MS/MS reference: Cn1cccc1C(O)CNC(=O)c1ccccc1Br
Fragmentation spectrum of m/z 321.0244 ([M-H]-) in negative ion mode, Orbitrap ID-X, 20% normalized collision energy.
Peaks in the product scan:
41.998 30 CNO-
78.918 100 Br-
165.066 71
321.023 33 C14H14BrN2O2-
